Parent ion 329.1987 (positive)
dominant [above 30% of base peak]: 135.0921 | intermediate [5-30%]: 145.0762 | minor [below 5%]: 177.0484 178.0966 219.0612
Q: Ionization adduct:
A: [M+H]+
Q: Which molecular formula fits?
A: C18H24N4O2
Q: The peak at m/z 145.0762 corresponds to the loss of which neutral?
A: C9H16N2O2
Q: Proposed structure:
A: CCCOc1cccc(NC(=O)NCc2cn3c(n2)CCCC3)c1
Q: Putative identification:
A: 3-({5H,6H,7H,8H-imidazo[1,2-a]pyridin-2-yl}methyl)-1-(3-propoxyphenyl)urea
Q: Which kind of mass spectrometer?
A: Bruker timsTOF Pro 2
Q: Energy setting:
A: 40 eV
Q: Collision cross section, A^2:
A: 191.6
